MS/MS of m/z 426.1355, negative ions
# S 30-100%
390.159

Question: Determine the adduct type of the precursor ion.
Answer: [M+Cl]-
Question: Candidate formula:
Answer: C20H26ClN3O3
Question: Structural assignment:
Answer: CC(C)N1CC(NC(=O)C2CCCN(C(=O)c3ccc(Cl)cc3)C2)CC1=O
Question: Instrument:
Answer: Orbitrap ID-X
Question: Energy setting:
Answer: NCE 20%
